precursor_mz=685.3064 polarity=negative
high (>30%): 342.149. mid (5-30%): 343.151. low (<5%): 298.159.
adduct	[2M-H]-
formula	C15H25N3O4S
fragments	342.149 C15H24N3O4S-
smiles	CC(C)n1cc(S(=O)(=O)N2CCCCC2CCCC(=O)O)cn1
instrument	Bruker timsTOF Pro 2
collision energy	40 eV
ccs	249.2
